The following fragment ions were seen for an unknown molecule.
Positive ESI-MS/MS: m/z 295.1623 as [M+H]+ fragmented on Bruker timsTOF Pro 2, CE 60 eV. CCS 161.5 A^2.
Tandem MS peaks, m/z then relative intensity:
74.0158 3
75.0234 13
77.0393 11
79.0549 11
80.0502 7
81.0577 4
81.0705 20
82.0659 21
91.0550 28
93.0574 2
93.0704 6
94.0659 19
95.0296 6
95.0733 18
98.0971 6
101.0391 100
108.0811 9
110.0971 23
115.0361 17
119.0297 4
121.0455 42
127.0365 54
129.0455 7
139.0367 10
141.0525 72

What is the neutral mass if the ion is [M+H]+? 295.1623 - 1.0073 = 294.1550 Da.
Accurate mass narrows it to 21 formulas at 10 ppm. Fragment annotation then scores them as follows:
C11H18N8O2 -0.8 ppm, 87%
C16H20F2N2O +2.2 ppm, 100%
C16H23FN2S -5.4 ppm, 70%
C19H19FN2 +6.1 ppm, 70%
C9H17F3N8 +7.5 ppm, 66%
C11H18N8O2 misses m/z 95.0296; C16H20F2N2O gets it as C6H4F+.
In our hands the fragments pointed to C16H20F2N2O: +2.2 ppm, RDBE 7.
Assigned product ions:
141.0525 C8H7F2+, loss of C8H14N2O
127.0365 C7H5F2+, loss of C9H16N2O
115.0361 C6H5F2+, loss of C10H16N2O
110.0971 C7H12N+, loss of C9H9F2NO
101.0391 C8H5+, loss of C8H16F2N2O
95.0733 C6H9N+, loss of C10H12F2NO
82.0659 C5H8N+, loss of C11H13F2NO
81.0705 C6H9+, loss of C10H12F2N2O
75.0234 C6H3+, loss of C10H18F2N2O
Structure: O=C(CCc1cccc(F)c1F)NC1CC12CCNCC2 (C16H20F2N2O).
